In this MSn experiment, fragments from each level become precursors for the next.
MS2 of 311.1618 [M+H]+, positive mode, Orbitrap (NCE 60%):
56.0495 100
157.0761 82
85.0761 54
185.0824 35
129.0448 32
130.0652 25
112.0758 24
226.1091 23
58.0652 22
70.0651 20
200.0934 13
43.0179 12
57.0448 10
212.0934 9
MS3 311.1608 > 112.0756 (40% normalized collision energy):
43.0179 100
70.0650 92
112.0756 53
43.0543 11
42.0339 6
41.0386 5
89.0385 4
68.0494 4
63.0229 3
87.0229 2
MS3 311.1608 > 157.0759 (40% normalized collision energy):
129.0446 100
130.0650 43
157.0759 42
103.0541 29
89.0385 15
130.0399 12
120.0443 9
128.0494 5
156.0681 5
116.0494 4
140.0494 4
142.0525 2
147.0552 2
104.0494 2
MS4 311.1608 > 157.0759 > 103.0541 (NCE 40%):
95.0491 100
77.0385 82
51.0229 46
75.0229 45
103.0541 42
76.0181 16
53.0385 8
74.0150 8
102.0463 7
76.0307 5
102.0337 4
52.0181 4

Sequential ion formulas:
C16H19N6O+ -(C10H9N5)-> C6H10NO+
Q: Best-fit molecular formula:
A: C16H18N6O
Q: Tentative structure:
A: CC(=O)N1CCN(c2nn3c(C)nnc3c3ccccc23)CC1
